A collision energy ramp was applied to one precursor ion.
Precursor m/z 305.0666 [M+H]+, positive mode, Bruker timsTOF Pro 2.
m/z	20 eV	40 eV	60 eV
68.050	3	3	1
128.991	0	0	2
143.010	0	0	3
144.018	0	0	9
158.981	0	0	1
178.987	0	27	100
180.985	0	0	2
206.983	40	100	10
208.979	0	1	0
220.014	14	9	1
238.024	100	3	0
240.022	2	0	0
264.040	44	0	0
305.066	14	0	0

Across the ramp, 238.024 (C9H8ClF3NO+) is the base peak at the low end and 178.987 (C7H3ClF3+) at the high end.
FRAGMENTS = 264.040 C11H10ClF3NO+, 238.024 C9H8ClF3NO+, 220.014 C9H6ClF3N+, 206.983 C8H3ClF3O+, 178.987 C7H3ClF3+
FORMULA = C13H12ClF3N2O
SMILES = CC(CC#N)N(C)C(=O)c1cc(Cl)cc(C(F)(F)F)c1
